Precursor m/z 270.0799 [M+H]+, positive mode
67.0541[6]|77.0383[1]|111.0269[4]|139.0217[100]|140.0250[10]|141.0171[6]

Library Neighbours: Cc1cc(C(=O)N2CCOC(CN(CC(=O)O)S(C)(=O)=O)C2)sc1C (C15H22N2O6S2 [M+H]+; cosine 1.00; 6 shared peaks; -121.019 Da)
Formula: C12H15NO4S
Rdbe: 6
Groups: carboxylic acid, amide, morpholine, thiophene
Name: 4-(4,5-dimethylthiophene-2-carbonyl)morpholine-2-carboxylic acid
Smiles: Cc1cc(C(=O)N2CCOC(C(=O)O)C2)sc1C
Instrument: Bruker timsTOF Pro 2
Collision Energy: 40 eV
Ccs: 156.8
